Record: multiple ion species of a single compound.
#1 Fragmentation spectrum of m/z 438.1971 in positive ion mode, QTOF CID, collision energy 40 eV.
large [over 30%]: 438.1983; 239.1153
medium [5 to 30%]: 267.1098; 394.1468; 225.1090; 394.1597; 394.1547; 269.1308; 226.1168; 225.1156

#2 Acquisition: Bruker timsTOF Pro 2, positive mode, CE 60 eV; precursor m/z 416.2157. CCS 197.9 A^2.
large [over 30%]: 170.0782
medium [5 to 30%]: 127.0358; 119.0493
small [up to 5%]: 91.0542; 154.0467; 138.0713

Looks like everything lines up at 415.2079 from 438.1971 as [M+Na]+, 415.2084 from 416.2157 as [M+H]+ neutral.
Suggest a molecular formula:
C23H27F2N3O2
Dominant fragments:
from the [M+H]+ precursor, 170.0782 C9H10F2N+, 127.0358 C7H5F2+, 119.0493 C8H7O+, 91.0542 C7H7+
Proposed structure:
CN(C)C(C(=O)NCc1cccc(C(=O)N2CCCCC2)c1)c1c(F)cccc1F
